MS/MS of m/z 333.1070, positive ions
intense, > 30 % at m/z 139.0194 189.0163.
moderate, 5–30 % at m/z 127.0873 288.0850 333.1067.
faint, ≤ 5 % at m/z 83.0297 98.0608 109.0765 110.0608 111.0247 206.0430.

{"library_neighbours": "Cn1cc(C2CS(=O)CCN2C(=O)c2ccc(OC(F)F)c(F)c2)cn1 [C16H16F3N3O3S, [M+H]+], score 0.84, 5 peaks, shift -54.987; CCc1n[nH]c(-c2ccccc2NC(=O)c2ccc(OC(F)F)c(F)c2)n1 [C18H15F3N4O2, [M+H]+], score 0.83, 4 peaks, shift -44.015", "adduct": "[M+H]+", "formula": "C14H15F3N2O4", "fragments": "288.0850 C13H13F3NO3+, 189.0163 C8H4F3O2+, 139.0194 C7H4FO2+, 127.0873 C6H11N2O+, 98.0608 C5H8NO+, 83.0297 C5H4F+", "smiles": "NC(=O)C1(O)CCN(C(=O)c2ccc(OC(F)F)cc2F)CC1", "name": "1-[4-(difluoromethoxy)-2-fluorobenzoyl]-4-hydroxypiperidine-4-carboxamide", "instrument": "Bruker timsTOF Pro 2", "collision_energy": "stepped 20/40/60 eV", "ccs": "172.9"}
